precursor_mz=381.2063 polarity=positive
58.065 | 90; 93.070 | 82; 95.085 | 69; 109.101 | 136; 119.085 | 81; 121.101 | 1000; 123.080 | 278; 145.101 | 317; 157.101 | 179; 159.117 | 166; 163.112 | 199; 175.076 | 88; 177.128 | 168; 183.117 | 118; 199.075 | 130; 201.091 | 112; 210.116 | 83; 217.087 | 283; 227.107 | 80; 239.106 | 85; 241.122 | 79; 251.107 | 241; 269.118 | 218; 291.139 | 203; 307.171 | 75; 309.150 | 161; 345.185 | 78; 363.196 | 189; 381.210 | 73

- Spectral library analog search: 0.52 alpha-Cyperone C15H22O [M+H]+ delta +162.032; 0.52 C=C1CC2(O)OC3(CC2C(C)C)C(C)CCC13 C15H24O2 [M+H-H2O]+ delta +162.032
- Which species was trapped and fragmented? [M+H-H2O]+
- Possible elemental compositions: C15H32F2N6S2 (-0.5 ppm), C24H30O5 (+0.7 ppm), C25H34S2 (-1.5 ppm), C10H24F6N10 (+1.6 ppm); 35 CHNOPSFCl formulas within 5 ppm
- What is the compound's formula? C24H30O5
- Identify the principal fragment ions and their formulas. 291.139 C20H19O2+, 269.118 C17H17O3+, 251.107 C17H15O2+, 217.087 C13H13O3+, 163.112 C11H15O+, 145.101 C11H13+, 123.080 C8H11O+, 121.101 C9H13+
- What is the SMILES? CC#CCC(C)C(O)C=CC1C(O)CC2Oc3c(CCCC(=O)O)cccc3C21
- Identity: beraprost
- Instrument: Orbitrap ID-X
- Energy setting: 20% (normalized)
